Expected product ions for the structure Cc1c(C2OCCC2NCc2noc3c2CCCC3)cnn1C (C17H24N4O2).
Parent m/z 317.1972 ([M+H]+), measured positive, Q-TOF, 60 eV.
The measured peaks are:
intense (> 30 %) at m/z 109.0766 [C6H9N2+] 123.0924 [C7H11N2+].
moderate (5–30 %) at m/z 77.0398 80.0507 [C5H6N+] 94.0657 [C6H8N+] 97.0770 [C5H9N2+] 119.0612 [C7H7N2+] 121.0767 [C7H9N2+] 122.0751 133.0768 [C8H9N2+] 147.0925 [C9H11N2+] 148.0879 [C8H10N3+] 150.1035 [C8H12N3+] 151.1105 162.1038 [C9H12N3+].
CCS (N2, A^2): 176.8
